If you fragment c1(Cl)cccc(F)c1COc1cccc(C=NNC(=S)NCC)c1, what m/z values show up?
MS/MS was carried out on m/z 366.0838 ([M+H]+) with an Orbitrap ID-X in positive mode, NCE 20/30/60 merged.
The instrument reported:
143.0057 1000 C7H5ClF+,
264.0585 354 C14H12ClFNO+,
366.0833 244 C17H18ClFN3OS+,
321.0260 197 C15H11ClFN2OS+,
262.0429 121 C14H10ClFNO+,
46.0651 103 C2H8N+,
279.0698 95 C14H13ClFN2O+,
93.0569 86 C6H7N+,
121.0519 48,
71.0603 30,
171.0603 23 C12H8F+
